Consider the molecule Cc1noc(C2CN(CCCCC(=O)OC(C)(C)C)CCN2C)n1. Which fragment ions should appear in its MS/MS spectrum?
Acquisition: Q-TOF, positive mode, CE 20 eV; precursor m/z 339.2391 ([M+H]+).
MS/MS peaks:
ABUNDANT (> 30 %) | 199.145 [C10H19N2O2+] 255.207 [C14H27N2O2+] 283.177 [C13H23N4O3+]
LESS ABUNDANT (5–30 %) | 339.239 [C17H31N4O3+]
CCS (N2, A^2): 179.0
